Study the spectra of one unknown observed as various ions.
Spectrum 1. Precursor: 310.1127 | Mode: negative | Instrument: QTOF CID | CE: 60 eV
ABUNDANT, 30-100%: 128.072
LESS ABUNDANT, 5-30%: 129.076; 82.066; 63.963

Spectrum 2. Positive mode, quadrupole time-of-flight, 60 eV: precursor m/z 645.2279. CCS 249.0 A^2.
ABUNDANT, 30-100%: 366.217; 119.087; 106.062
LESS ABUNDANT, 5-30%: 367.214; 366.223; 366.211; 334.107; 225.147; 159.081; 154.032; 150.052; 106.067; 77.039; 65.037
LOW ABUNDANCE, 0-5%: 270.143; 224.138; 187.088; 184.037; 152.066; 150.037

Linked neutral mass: 311.1200 from 310.1127 as [M-H]-, 311.1193 from 645.2279 as [2M+Na]+
Question: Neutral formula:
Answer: C15H21NO4S
Question: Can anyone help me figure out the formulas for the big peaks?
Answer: from the [M-H]- precursor, 128.072 C6H10NO2-; 82.066 C5H8N-; 63.963 O2S-
Question: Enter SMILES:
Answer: CCc1ccc(CS(=O)(=O)N2C(C)CCC2C(=O)O)cc1
